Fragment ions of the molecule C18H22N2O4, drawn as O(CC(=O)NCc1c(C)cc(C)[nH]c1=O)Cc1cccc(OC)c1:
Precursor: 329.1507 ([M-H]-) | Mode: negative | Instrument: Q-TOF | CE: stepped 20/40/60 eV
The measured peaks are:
194.083=1.00 (C10H12NO3-)
329.151=0.53 (C18H21N2O4-)
134.062=0.21 (C8H8NO-)
122.061=0.14 (C7H8NO-)
